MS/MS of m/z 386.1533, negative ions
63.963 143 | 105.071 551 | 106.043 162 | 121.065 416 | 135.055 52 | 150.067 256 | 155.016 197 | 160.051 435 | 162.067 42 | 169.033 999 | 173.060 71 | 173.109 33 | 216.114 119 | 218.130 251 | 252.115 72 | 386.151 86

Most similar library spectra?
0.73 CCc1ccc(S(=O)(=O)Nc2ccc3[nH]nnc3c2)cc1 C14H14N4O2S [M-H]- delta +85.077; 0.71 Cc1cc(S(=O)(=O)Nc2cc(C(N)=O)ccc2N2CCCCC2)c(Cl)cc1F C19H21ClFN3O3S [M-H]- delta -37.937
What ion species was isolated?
[M-H]-
Suggest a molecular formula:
C20H25N3O3S
What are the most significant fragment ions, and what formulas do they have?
169.033 C8H9O2S-; 160.051 C8H6N3O-; 105.071 C8H9-
Proposed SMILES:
CCc1cccc(S(=O)(=O)Nc2cc(C(N)=O)ccc2N2CCCCC2)c1
Which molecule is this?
3-(3-ethylbenzenesulfonamido)-4-(piperidin-1-yl)benzamide
Instrument:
Bruker timsTOF Pro 2
Energy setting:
60 eV
Collision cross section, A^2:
192.7
